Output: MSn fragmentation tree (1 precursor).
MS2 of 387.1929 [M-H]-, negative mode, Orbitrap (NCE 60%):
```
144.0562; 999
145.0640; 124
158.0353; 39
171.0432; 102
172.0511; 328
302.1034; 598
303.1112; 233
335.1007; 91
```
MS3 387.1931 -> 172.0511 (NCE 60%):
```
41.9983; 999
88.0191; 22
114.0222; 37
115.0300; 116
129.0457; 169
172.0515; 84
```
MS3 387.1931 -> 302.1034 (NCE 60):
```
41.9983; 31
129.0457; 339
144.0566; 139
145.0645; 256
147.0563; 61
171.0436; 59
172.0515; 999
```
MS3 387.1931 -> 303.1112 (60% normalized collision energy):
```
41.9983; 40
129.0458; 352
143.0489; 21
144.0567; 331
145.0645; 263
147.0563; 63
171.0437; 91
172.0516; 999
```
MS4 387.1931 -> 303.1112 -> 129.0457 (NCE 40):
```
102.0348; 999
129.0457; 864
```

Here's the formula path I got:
C22H23N6O- -(C13H17N3)-> C9H6N3O-
C22H23N6O- -(C5H11N)-> C17H12N5O-
C22H23N6O- -(C5H10N)-> C17H13N5O- -(C9H8N3O)-> C8H5N2-
1. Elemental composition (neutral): C22H24N6O
2. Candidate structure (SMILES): CC1CCCN1Cc1nc2ccc(NC(=O)c3ccc4c(cnn4C)c3)cc2[nH]1
